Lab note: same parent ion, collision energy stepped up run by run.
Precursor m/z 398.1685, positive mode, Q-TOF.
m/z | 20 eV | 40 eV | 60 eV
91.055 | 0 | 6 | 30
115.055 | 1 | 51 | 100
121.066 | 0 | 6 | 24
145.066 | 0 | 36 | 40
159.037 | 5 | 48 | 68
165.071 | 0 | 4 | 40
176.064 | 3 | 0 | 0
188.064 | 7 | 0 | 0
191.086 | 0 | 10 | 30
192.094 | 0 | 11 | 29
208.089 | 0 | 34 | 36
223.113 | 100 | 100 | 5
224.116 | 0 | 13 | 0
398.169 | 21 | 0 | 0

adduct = [M+H]+
formula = C22H21F2N3O2
smiles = COc1ccc2c(c1)CN(C(=O)c1ccn(CC(F)F)n1)C(c1ccccc1)C2
